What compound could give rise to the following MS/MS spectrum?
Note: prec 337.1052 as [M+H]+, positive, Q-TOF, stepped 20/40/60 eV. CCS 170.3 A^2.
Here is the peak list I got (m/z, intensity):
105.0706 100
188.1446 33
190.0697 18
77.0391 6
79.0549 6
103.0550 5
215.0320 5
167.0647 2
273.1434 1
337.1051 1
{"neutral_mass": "336.0966", "diagnostic_ions": "77.0391 = phenyl", "formula": "C16H20N2O2S2", "rdbe": "8", "groups": "sulfonamide, benzene ring, piperidine, thiazole", "smiles": "Cc1ccccc1CS(=O)(=O)N1CCCCC1c1nccs1"}
